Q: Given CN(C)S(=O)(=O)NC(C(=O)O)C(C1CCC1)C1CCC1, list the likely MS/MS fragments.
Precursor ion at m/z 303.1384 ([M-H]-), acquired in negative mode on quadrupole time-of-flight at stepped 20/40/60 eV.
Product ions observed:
Ion m/z: 214.0906, 258.0804, 230.0849, 64.9695, 303.1379, 79.9563, 202.0536, 63.9611, 174.0229
RA: 100, 100, 53, 28, 18, 17, 9, 7, 3
ann: C10H16NO2S-, C11H16NO4S-, C10H16NO3S-, HO2S-, C13H23N2O4S-, O3S-, C8H12NO3S-, O2S-, C6H8NO3S-
